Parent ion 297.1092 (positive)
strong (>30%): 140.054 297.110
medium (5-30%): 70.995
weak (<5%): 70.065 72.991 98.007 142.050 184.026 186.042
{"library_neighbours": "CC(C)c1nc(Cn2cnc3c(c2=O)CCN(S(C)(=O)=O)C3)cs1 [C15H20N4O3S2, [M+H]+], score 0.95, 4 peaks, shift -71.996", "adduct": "[M+H-H2O]+", "formula": "C14H22N2O2S2", "fragments": "140.054 C7H10NS+", "smiles": "CC(C)c1nc(CS(=O)CC(=O)NC2CCCC2)cs1", "instrument": "Bruker timsTOF Pro 2", "collision_energy": "stepped 20/40/60 eV", "ccs": "168.3"}
